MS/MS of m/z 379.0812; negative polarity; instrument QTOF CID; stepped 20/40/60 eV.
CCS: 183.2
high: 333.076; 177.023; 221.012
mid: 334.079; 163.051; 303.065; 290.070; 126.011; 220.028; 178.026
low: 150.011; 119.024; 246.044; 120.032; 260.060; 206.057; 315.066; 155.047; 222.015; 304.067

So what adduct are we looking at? [M+HCOO]-. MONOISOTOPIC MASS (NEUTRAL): 334.0833. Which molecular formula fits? C15H15ClN4O3. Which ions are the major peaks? 333.076 C15H14ClN4O3-, 303.065 C14H12ClN4O2-, 290.070 C14H13ClN3O2-, 177.023 C9H6ClN2-, 163.051 C8H7N2O2-. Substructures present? amide; benzene ring; morpholine; pyrazole; aryl chloride. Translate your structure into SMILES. NC(=O)C1COCCN1C(=O)c1cnn(-c2cccc(Cl)c2)c1. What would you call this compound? 4-[1-(3-chlorophenyl)-1H-pyrazole-4-carbonyl]morpholine-3-carboxamide.
